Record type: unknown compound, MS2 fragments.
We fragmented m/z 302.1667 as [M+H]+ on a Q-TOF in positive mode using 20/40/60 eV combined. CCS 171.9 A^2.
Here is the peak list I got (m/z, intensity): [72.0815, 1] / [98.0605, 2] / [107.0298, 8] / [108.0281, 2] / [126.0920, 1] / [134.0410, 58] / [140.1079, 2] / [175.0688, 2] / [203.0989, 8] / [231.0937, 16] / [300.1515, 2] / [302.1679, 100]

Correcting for [M+H]+, the parent compound comes out at 302.1667 - 1.0073 = 301.1594 Da.
21 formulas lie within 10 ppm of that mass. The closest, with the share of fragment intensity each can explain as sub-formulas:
C17H20FN3O +1.3 ppm, 96%
C7H18F3N9O +2.6 ppm, 87%
C7H21F2N9S -4.8 ppm, 59%
C10H17F2N9 +6.4 ppm, 76%
m/z 140.1079 is explained by C17H20FN3O as C8H14NO+; no subformula of C7H18F3N9O matches it.
C17H20FN3O is favoured by the fragmentation data (+1.3 ppm; RDBE 9).
Product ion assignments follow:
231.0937 C13H12FN2O+, loss of pyrrolidine (C4H9N)
203.0989 C12H12FN2+, loss of C5H9NO
134.0410 C8H5FN+, loss of C9H16N2O
107.0298 C7H4F+, loss of C10H17N3O
The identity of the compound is N1(C(=O)C2CCN(Cc3ccc(F)cc3C#N)C2)CCCC1, formula C17H20FN3O.
